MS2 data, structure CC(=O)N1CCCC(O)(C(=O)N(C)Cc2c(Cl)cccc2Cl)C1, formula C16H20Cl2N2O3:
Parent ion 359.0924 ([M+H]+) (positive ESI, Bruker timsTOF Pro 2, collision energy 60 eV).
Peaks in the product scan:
{"ions": [[158.977, 100], [100.076, 18], [123.000, 10], [110.060, 3], [82.066, 3], [89.039, 2]]}
Ion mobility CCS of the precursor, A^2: 173.8
